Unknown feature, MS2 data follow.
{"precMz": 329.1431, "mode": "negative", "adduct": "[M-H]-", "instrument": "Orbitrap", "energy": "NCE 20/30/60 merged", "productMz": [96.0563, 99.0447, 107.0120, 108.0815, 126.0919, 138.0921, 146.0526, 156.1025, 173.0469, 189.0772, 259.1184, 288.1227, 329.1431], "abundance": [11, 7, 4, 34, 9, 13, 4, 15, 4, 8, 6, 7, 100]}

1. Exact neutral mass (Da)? 330.1503
2. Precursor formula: C14H19F2N4O3-
3. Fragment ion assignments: 156.1025 C8H14NO2-, 138.0921 C8H12NO-, 126.0919 C7H12NO-, 108.0815 C7H10N-, 96.0563 C4H6N3-
4. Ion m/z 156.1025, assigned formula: C8H14NO2-
5. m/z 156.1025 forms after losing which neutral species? C6H5F2N3O
6. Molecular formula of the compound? C14H20F2N4O3
7. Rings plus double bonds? 6
8. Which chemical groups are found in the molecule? urea, morpholine, pyrazole
9. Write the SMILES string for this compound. C1CCC(C2CN(C(=O)Nc3cnn(C)c3C(F)F)CCO2)O1
